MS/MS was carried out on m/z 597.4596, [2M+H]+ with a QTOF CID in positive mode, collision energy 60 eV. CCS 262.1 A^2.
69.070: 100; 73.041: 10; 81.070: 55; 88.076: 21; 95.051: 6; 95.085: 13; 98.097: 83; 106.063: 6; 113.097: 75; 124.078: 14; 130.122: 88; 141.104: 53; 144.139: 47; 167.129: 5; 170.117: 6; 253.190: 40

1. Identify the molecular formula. C16H30N2O3
2. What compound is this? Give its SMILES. CCOC1CC(CCNC(=O)NC2CC(C)OC(C)C2)C1
3. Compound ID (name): 1-(2,6-dimethyloxan-4-yl)-3-[2-(3-ethoxycyclobutyl)ethyl]urea
